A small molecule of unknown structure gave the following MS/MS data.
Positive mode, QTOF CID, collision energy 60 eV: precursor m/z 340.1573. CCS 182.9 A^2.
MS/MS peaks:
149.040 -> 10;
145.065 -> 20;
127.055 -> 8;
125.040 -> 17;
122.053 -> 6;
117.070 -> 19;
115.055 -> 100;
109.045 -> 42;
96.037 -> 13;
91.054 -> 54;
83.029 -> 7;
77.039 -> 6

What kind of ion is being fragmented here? [M+H]+
If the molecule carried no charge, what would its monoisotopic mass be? 339.1495
Can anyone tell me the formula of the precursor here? C18H19FN5O+
Which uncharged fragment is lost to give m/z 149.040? C9H13N5
Diagnostic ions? 109.045 = fluorobenzyl, 91.054 = benzyl/tropylium, 77.039 = phenyl
Anyone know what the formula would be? C18H18FN5O
Sum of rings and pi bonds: 12
SMILES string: Fc1c(CNc2ncnc3c2ncn3C2CC2)cccc1OC1CC1
